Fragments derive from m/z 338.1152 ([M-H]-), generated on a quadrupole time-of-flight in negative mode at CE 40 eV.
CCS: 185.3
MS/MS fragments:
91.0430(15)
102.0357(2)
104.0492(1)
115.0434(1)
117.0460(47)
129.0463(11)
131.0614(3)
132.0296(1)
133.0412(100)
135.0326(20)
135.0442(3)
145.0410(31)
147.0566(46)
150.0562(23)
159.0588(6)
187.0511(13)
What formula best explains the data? C18H17N3O4
Proposed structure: COC(=O)c1cccc(NCC(=O)N2CC(=O)Nc3ccccc32)c1
